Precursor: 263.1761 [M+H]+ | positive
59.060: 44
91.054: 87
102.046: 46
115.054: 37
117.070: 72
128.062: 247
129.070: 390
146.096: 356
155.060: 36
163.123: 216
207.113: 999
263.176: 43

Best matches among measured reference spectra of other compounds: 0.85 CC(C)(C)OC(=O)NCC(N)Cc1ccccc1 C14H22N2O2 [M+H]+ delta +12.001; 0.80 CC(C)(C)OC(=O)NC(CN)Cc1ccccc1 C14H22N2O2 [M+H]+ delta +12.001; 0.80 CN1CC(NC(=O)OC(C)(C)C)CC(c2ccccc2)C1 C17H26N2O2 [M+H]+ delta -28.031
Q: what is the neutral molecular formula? C15H22N2O2
Key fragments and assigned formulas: 207.113 C11H15N2O2+, 163.123 C10H15N2+, 146.096 C10H12N+, 129.070 C10H9+, 128.062 C10H8+
Assigned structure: C(=O)(NC1CNCC1c1ccccc1)OC(C)(C)C
Instrument: Orbitrap ID-X, MSn scans merged into one pseudo-MS2
Which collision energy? merged NCE 15/20/40/60
